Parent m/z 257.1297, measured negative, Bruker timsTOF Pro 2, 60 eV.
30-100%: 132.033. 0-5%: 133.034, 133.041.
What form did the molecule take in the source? [M-H]-. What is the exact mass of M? 258.1368. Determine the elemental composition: C15H18N2O2. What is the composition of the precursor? C15H17N2O2-. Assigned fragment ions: 132.033 C7H4N2O-. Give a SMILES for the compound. Oc1ccc(-c2noc(CCC3CCCC3)n2)cc1.
